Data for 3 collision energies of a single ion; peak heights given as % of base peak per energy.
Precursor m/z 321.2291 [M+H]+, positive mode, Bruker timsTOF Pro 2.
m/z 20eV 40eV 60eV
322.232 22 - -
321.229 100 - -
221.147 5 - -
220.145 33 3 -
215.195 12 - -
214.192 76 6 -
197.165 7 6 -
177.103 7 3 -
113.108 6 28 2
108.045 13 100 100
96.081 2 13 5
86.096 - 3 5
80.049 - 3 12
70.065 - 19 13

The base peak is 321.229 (C17H29N4O2+) when the collision energy is low and 108.045 (C6H6NO+) when it is high.
{"fragments": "220.145 C12H18N3O+, 214.192 C11H24N3O+, 113.108 C6H13N2+, 108.045 C6H6NO+, 96.081 C6H10N+, 80.049 C5H6N+, 70.065 C4H8N+", "formula": "C17H28N4O2", "smiles": "CCN(CC)C(=O)CN1CCC(NC(=O)c2c[nH]cc2C)CC1", "name": "N-{1-[(diethylcarbamoyl)methyl]piperidin-4-yl}-4-methyl-1H-pyrrole-3-carboxamide"}
